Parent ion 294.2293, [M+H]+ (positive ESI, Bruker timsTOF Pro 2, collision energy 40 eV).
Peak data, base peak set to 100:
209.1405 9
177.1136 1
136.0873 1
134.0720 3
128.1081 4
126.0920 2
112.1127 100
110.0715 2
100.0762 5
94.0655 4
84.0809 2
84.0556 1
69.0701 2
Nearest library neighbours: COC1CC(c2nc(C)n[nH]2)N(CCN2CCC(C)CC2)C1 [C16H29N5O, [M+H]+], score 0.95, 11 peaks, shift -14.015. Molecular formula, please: C15H27N5O. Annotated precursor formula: C15H28N5O+. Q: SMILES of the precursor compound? COC1CC(c2nc(C)n[nH]2)N(CCN2CCCCC2)C1.
